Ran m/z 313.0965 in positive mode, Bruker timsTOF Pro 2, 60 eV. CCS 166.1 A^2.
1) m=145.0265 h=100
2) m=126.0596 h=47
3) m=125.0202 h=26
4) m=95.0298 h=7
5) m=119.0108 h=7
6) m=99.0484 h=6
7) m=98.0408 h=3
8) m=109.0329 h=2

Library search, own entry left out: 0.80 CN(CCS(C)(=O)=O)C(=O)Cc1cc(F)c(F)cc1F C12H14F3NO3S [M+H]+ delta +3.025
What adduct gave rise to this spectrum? [M+H]+
What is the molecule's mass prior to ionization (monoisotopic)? 312.0886
Formula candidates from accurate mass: C15H12F4N2O (+2.1 ppm), C14H17ClF4O (-3.8 ppm), C9H15ClF2N6O2 (-6.7 ppm), C8H18ClN6O3P (+8.2 ppm), C11H19Cl2FN4O (-8.9 ppm); 57 CHNOPSFCl formulas within 10 ppm
Molecular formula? C15H12F4N2O
Assigned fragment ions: 145.0265 C7H4F3+, 125.0202 C7H3F2+
Top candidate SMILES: CC(=O)Nc1cc(NCc2cc(F)c(F)cc2F)ccc1F
